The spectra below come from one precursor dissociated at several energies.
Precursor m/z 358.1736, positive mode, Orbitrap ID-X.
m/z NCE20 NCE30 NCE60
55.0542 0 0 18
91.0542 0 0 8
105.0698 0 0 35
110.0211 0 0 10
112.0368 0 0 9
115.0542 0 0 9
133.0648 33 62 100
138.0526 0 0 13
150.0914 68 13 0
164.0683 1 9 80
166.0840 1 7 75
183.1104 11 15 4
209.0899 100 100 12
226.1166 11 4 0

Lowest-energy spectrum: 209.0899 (C8H12F3N2O+) on top. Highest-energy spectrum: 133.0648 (C9H9O+) on top.
Adduct: [M+H]+
Fragments: 226.1166 C8H15F3N3O+, 209.0899 C8H12F3N2O+, 183.1104 C7H14F3N2+, 166.0840 C7H11F3N+, 164.0683 C7H9F3N+, 150.0914 C9H12NO+, 138.0526 C5H7F3N+, 133.0648 C9H9O+
Formula: C17H22F3N3O2
Smiles: c1cccc2c1C(NC(=O)NCC1CCN(CC(F)(F)F)C1)C(O)C2
